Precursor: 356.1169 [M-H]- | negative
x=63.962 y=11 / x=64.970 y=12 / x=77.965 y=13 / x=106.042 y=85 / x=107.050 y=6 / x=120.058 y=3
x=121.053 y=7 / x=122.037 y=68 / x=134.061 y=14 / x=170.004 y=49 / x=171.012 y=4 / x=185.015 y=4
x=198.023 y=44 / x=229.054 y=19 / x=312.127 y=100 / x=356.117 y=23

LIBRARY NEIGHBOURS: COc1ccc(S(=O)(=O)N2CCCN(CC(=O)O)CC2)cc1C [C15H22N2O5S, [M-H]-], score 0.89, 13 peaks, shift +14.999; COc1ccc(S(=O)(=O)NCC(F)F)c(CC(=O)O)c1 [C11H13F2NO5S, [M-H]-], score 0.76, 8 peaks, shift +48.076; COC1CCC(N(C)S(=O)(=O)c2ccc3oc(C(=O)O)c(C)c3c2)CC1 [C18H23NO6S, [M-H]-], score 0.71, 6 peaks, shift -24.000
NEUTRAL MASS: 357.1246
CANDIDATE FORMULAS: C16H23NO6S (-1.2 ppm), C14H21Cl2N7 (+1.8 ppm), C14H20ClF4N3O (+3.0 ppm), C17H19N5O2S (-5.0 ppm); 34 CHNOPSFCl formulas within 5 ppm
FORMULA: C16H23NO6S
SMILES: c1(OCCOC)ccc(S(=O)(=O)N2CCCC(C(=O)O)C2)cc1C
INSTRUMENT: Orbitrap ID-X, MSn scans merged into one pseudo-MS2
COLLISION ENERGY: stepped or merged NCE 20/30/40/60
